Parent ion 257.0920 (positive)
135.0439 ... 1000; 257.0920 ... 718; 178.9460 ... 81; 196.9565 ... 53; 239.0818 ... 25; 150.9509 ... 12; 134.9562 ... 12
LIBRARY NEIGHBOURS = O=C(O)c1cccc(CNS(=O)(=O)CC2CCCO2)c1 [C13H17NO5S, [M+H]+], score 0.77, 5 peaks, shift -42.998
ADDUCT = [M+H]+
FORMULA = C14H12N2O3
FRAGMENTS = 135.0439 C8H7O2+
SMILES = O=C(O)c1cccc(CNC(=O)c2ccccn2)c1
INSTRUMENT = Orbitrap ID-X
COLLISION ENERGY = NCE 15%
